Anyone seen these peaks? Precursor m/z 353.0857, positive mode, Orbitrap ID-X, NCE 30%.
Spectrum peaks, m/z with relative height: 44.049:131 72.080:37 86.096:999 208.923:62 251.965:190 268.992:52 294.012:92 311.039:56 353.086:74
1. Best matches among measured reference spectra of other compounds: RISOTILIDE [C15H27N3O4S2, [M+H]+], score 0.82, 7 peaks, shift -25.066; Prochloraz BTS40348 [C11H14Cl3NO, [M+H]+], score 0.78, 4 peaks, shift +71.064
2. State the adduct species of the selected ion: [M+H]+
3. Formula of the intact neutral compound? C14H22Cl2N2O2S
4. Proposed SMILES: CC(C)NCCN(C(C)C)S(=O)(=O)c1ccc(Cl)cc1Cl
